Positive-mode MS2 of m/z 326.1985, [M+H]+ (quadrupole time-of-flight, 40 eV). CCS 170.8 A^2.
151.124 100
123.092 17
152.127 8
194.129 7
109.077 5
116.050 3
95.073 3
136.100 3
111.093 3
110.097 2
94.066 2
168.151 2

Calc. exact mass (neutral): 325.1903. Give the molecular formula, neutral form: C18H23N5O. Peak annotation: 194.129 C10H16N3O+; 151.124 C9H15N2+; 123.092 C7H11N2+. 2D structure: Cc1nn(C)c(C)c1CC(C)NC(=O)NCc1cccc(C#N)c1.
